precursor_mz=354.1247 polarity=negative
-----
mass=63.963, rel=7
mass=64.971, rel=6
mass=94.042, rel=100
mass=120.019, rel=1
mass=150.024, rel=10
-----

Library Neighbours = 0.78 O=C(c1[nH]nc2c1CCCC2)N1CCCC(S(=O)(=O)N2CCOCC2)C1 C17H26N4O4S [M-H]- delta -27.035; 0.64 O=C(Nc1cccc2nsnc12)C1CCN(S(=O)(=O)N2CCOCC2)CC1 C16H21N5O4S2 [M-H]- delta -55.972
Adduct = [M-H]-
Candidate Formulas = C15H27Cl2NO4 (+0.7 ppm), C14H21N5O4S (+1.6 ppm), C15H17N9S (-2.2 ppm), C12H23FN3O6P (+3.2 ppm), C15H14FN9O (+4.1 ppm); 72 CHNOPSFCl formulas within 10 ppm
Formula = C14H21N5O4S
Smiles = O=C(Nc1ccnnc1)N1CCCC(S(=O)(=O)N2CCOCC2)C1
Instrument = Bruker timsTOF Pro 2
Collision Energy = 60 eV
Ccs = 180.1
